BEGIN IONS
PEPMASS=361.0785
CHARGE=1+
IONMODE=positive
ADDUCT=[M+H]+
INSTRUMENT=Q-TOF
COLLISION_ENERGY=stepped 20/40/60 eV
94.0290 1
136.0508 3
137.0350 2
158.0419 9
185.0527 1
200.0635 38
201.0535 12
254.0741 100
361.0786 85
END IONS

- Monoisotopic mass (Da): 360.0704
- Precursor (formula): C13H15F2N4O4S+
- What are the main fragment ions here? 254.0741 C11H10F2N3O2+, 200.0635 C8H8F2N3O+, 158.0419 C7H6F2NO+
- Fragment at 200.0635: C8H8F2N3O+
- The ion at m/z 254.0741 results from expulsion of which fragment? C2H5NO2S
- Neutral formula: C13H14F2N4O4S
- Unsaturation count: 8
- Present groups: sulfonamide, pyridine
- Deduced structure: CN1CCC(c2nc(-c3cc(OCC(F)F)ccn3)no2)S1(=O)=O
